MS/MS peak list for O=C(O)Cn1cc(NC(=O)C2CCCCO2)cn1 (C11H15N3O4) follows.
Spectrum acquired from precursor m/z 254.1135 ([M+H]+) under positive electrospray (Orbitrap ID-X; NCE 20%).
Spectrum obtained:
MINOR (0-5%): 57.0699 [C4H9+] 67.0542 [C5H7+]. MODERATE (5-30%): 208.1082 [C10H14N3O2+]. MAJOR (30-100%): 85.0647 [C5H9O+] 142.0611 [C5H8N3O2+] 254.1135 [C11H16N3O4+].
